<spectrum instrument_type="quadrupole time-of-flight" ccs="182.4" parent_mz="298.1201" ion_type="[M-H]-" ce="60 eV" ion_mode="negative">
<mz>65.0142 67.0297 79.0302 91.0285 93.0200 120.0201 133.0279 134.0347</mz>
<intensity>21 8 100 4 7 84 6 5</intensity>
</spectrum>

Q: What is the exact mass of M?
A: 299.1270
Q: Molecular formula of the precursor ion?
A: C16H16N3O3-
Q: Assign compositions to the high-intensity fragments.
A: 134.0347 C6H4N3O-, 120.0201 C5H2N3O-, 91.0285 C5H3N2-, 79.0302 C4H3N2-
Q: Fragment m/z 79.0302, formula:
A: C4H3N2-
Q: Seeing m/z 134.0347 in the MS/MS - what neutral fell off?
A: C10H12O2
Q: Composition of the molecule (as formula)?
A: C16H17N3O3
Q: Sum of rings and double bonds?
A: 10
Q: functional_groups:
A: carboxylic acid; amide; benzene ring
Q: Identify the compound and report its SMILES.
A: Cc1ccc(C)c(CN(C)C(=O)c2cnc(C(=O)O)cn2)c1
Q: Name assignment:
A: 5-{[(2,5-dimethylphenyl)methyl](methyl)carbamoyl}pyrazine-2-carboxylic acid
